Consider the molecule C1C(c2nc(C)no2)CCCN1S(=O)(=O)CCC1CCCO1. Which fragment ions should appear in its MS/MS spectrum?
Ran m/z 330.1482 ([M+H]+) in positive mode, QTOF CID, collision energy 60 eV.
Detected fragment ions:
65.038=4
71.049=25
77.039=15
79.054=86
81.070=100
97.065=55
120.995=6
139.087=10
Ion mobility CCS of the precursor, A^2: 171.4
